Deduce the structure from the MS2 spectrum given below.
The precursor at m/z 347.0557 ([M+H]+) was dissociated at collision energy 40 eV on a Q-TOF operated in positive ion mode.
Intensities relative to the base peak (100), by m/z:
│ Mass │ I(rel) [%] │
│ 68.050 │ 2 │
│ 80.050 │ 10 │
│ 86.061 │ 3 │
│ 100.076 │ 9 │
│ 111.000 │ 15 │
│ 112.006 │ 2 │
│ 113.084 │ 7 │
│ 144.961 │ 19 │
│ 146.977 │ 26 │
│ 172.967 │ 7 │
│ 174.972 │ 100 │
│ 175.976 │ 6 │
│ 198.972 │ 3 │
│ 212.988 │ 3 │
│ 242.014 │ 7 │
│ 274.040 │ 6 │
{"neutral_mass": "346.0487", "precursor_ion": "C14H17Cl2N2O4+", "fragments": "174.972 C7H5Cl2O+, 146.977 C6H5Cl2+, 144.961 C6H3Cl2+, 111.000 C6H4Cl+, 80.050 C5H6N+", "formula": "C14H16Cl2N2O4", "rdbe": "7", "groups": "amide, methoxy, benzene ring, pyrrolidine, aryl chloride", "smiles": "C1C(OC)CN(C(=O)COc2ccc(Cl)c(Cl)c2)C1C(N)=O"}
